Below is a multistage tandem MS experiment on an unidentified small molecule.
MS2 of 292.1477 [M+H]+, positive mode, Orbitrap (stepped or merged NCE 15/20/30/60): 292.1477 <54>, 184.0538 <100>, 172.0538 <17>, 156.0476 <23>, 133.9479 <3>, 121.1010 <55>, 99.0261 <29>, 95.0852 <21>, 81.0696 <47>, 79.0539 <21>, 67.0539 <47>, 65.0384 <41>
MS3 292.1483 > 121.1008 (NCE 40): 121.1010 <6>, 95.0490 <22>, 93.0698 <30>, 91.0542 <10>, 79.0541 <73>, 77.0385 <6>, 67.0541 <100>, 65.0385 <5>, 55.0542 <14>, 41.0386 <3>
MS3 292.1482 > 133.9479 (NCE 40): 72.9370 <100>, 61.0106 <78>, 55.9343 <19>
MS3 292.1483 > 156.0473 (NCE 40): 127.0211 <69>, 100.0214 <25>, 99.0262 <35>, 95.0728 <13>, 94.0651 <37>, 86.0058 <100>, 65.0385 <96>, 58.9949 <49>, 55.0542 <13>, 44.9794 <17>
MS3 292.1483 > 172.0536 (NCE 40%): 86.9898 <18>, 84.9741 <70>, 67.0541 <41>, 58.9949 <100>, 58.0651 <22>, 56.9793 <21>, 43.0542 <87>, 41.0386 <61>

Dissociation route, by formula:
C15H22N3OS+ -(C6H9N3OS)-> C9H13+
- Which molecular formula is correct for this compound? C15H21N3OS
- Propose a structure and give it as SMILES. O=C(c1csnn1)N(CCC1CC2CCC1C2)C1CC1
